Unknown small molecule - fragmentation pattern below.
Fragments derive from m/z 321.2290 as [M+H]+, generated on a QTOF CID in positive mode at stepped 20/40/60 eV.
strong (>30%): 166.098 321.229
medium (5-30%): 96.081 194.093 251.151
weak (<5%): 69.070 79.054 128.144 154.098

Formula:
C17H28N4O2
Elucidated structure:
CC(C)C(C)N(C(=O)Cn1nc2n(c1=O)CCCCC2)C1CC1
